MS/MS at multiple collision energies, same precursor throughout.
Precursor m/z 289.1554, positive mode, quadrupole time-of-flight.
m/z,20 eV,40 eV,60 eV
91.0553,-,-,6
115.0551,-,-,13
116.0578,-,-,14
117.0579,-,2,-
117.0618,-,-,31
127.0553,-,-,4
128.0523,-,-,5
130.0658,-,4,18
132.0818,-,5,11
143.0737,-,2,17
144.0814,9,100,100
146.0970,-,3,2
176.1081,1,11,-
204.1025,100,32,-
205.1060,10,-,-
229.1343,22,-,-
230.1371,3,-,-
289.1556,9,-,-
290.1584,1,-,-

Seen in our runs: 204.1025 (C12H14NO2+) tops the low-energy scan, 144.0814 (C10H10N+) tops the high-energy scan.
Which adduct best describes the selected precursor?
[M+H]+
Formula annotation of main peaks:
229.1343 C14H17N2O+, 204.1025 C12H14NO2+, 176.1081 C11H14NO+, 144.0814 C10H10N+, 143.0737 C10H9N+, 132.0818 C9H10N+, 130.0658 C9H8N+, 115.0551 C9H7+
Deduce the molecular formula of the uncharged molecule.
C16H20N2O3
Can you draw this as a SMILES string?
COC(=O)C1CCN(CC(=O)NC2CC2)c2ccccc21
